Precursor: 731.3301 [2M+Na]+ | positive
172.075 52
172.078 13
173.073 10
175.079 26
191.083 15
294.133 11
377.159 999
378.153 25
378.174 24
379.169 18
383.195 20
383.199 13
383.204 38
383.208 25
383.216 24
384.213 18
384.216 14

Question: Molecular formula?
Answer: C19H22N4O3
Question: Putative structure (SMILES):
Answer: CCn1cc(C(=O)N2CC(C)OC(c3nnc(C)o3)C2)c2ccccc21
Question: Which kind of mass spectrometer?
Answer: Bruker timsTOF Pro 2
Question: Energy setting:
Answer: 60 eV
Question: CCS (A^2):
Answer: 265.8
